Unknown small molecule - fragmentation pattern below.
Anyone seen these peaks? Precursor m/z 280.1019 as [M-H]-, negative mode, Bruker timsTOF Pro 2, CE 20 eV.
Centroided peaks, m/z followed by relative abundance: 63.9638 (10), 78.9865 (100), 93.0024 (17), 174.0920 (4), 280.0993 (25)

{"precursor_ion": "C14H18NO3S-", "formula": "C14H19NO3S", "rdbe": "6", "groups": "amide; sulfone; benzene ring", "smiles": "CS(=O)(=O)CCNC(=O)c1ccc2c(c1)CCCC2"}
